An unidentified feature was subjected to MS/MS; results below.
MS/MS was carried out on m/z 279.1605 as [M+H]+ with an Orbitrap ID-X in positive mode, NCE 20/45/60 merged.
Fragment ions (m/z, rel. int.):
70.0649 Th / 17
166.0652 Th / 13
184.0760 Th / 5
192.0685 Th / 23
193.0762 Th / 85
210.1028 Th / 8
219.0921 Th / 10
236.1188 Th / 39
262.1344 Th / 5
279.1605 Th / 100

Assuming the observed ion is [M+H]+, M is 279.1605 - 1.0073 = 278.1532 Da.
5 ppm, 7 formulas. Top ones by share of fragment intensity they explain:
C17H18N4 +0.3 ppm, 98%
C9H19F5N4 +0.8 ppm, 79%
C7H16F2N10 +1.7 ppm, 98%
C9H22N6O2S +2.6 ppm, 63%
C14H19FN4O -3.8 ppm, 8%
Candidate C17H18N4 preferred (+0.3 ppm, RDBE 11); candidates such as C7H16F2N10 achieve the same coverage only with more heteroatom kinds.
Identify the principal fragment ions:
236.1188 C15H14N3+, loss of C2H5N
193.0762 C13H9N2+, loss of C4H10N2
192.0685 C13H8N2+, loss of C4H11N2
166.0652 C12H8N+, loss of C5H11N3
70.0649 C4H8N+, loss of C13H11N3
Taken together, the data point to DREADD agonist 21 (C17H18N4; c12ccccc1Nc1ccccc1N=C2N1CCNCC1).
